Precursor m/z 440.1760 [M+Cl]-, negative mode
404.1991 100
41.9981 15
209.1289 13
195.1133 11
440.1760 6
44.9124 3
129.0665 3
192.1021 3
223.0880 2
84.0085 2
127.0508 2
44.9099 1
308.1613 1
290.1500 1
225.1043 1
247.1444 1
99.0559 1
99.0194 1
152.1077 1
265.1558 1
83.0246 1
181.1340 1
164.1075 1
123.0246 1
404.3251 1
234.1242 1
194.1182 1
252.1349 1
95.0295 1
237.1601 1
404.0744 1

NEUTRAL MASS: 405.2064
FORMULA: C21H28FN3O4
PRECURSOR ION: C21H28ClFN3O4-
RDBE: 9
SMILES: CC1CC(C)CC2(C1)NC(=O)N(CC(=O)NC(C)C(O)c1ccc(F)cc1)C2=O
INSTRUMENT: Orbitrap ID-X
COLLISION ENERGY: stepped or merged NCE 15/20/60
